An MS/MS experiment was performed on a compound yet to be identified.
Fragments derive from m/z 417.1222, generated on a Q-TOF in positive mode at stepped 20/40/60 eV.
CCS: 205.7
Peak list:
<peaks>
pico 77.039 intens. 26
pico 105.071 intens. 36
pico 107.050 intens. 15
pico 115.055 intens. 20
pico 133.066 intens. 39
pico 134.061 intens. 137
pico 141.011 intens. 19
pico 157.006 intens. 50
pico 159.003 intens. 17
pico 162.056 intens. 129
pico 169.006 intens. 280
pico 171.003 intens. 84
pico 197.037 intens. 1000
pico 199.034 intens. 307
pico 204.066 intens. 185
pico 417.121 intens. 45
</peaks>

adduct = [M+H]+
formula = C21H21ClN2O5
groups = amide, lactam, benzene ring, aryl chloride
smiles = O=C(CCN1C(=O)COc2ccccc21)NCc1cc(Cl)c2c(c1)OCCCO2
